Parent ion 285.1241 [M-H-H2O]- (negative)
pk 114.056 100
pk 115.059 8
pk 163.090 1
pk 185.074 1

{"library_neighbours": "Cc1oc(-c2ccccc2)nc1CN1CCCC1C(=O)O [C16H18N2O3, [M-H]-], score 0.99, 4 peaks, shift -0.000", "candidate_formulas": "C16H20N2O4 (-1.2 ppm), C9H17FN8O3 (+3.9 ppm), C14H19F3N2O2 (+6.8 ppm); 31 CHNOPSFCl formulas within 10 ppm", "formula": "C16H20N2O4", "fragments": "114.056 C5H8NO2-", "smiles": "OC(=O)C1CCC(C)N(C(=O)CNC(=O)c2ccccc2)C1", "instrument": "Bruker timsTOF Pro 2", "collision_energy": "40 eV", "ccs": "177.3"}
